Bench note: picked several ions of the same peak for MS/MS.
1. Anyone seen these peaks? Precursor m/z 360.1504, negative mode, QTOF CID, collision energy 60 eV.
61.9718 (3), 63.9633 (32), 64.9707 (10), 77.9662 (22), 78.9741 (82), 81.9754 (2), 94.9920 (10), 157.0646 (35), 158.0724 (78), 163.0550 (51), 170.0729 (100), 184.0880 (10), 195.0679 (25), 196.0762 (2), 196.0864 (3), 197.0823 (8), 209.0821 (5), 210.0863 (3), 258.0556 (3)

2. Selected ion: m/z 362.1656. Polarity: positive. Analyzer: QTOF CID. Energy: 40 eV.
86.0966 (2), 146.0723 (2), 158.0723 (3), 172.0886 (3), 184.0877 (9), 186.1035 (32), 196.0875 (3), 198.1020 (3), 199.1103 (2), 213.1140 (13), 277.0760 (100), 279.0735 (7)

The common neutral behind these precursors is 361.1577 from 360.1504 as [M-H]-, 361.1583 from 362.1656 as [M+H]+.
formula: C17H23N5O2S
fragments: from the [M-H]- precursor, 170.0729 C10H8N3-; 163.0550 C5H11N2O2S-; 158.0724 C9H8N3-; 78.9741 HNO2S-; 63.9633 O2S-
smiles: O=S(=O)(NC1CCc2nnc(-c3ccccc3)n2C1)N1CCCCC1
